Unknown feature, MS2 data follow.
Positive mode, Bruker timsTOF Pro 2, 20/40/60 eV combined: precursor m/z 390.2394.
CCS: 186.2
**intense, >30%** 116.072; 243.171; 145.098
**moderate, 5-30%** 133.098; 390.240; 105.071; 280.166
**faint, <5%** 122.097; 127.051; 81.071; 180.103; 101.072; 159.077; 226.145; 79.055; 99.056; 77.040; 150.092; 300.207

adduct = [M+H]+
formula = C21H31N3O4
smiles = COCC(=O)N1CCN(C(=O)NCc2ccccc2C)CCC12CCOCC2
